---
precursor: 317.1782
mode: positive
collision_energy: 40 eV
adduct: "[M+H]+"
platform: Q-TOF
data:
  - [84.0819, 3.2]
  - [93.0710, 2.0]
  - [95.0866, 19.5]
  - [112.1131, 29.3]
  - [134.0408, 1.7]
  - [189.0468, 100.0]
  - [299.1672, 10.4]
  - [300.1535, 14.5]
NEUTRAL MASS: 316.1699
NEUTRAL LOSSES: H3N (ammonia) to 300.1535; H2O (water) to 299.1672
FORMULA: C17H21FN4O
SMILES: CC(N)C1CCCCN1C(=O)c1ccn(-c2cccc(F)c2)n1
